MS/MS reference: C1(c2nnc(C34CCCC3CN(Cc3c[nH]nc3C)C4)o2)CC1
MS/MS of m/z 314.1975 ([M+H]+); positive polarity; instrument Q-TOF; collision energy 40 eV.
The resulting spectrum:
strong (>30%): 95.0608 177.1024 220.1448
medium (5-30%): 110.0969 135.0930 152.1181 191.1183
weak (<5%): 108.0806 111.0549 189.1035
